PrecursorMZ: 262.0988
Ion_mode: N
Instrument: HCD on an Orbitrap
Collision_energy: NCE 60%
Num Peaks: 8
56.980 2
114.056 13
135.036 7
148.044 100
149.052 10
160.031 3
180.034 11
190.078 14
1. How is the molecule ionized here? [M-H]-
2. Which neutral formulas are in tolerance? C16H13N3O (+0.8 ppm), C8H14F5N3O (+1.4 ppm), C13H14FN3O2 (-3.5 ppm), C5H16ClF2N7O (-4.6 ppm); 7 CHNOPSFCl formulas within 5 ppm
3. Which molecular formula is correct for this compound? C13H14FN3O2
4. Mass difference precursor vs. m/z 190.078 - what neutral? C3H4O2
5. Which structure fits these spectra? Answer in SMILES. O=C(O)C1CCCN1Cc1nc2c(F)cccc2[nH]1
